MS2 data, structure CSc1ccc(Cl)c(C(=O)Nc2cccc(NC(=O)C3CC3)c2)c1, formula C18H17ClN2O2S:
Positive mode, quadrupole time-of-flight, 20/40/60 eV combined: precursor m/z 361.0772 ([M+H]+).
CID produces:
77.0398 2 C6H5+
92.0500 3 C6H6N+
110.0607 11
113.0156 3 C6H6Cl+
121.0115 22 C7H5S+
122.0191 15 C7H6S+
135.0568 2
156.9879 29 C7H6ClS+
159.0037 2 C7H8ClS+
184.9828 100 C8H6ClOS+
203.0821 2 C11H11N2O2+
275.0418 6 C14H12ClN2S+
293.0518 39 C14H14ClN2OS+
319.0305 3 C15H12ClN2O2S+
343.0675 18 C18H16ClN2OS+
361.0781 95 C18H18ClN2O2S+
CCS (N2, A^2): 187.6
